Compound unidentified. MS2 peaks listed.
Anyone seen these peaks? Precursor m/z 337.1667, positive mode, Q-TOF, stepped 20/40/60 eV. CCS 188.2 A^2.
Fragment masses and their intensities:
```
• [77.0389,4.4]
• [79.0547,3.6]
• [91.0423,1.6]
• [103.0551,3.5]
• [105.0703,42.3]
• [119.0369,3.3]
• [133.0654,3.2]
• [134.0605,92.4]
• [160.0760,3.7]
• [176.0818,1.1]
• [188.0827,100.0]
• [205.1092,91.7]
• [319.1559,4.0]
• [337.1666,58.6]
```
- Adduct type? [M+H]+
- Which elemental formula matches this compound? C19H20N4O2
- Give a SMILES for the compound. COc1ccc(-c2nc(CNC(=O)Cc3ccc(C)cc3)n[nH]2)cc1
